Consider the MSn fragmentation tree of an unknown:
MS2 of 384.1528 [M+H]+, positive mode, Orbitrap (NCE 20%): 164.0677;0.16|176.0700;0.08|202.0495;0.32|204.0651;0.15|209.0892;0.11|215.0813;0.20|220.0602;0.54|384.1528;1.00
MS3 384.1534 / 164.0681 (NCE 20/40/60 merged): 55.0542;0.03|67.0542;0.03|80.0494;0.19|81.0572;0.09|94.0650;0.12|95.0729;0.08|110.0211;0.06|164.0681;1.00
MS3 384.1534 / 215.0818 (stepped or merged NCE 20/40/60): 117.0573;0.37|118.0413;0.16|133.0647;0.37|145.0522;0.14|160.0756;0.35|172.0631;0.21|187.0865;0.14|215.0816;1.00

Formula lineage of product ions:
C18H21F3N3O3+, minus C11H12N2O3 gives C7H9F3N+
C18H21F3N3O3+, minus C6H10F3NO gives C12H11N2O2+
Formula: C18H20F3N3O3
Smiles: COc1ccc(-c2ocnc2C(=O)NCC2CCN(CC(F)(F)F)C2)cc1
